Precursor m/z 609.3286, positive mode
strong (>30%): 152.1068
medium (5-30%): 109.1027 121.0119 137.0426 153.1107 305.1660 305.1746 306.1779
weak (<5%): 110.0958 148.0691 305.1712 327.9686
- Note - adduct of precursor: [2M+H]+
- Neutral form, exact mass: 304.1609
- Anyone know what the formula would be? C17H24N2OS
- What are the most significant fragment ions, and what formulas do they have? 137.0426 C8H9S+, 121.0119 C7H5S+, 109.1027 C8H13+
- Proposed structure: CSc1ccc(CNC(=O)CC2CC3CCC(C2)N3)cc1
- Instrument: Bruker timsTOF Pro 2
- Energy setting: 60 eV
- CCS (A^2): 235.1
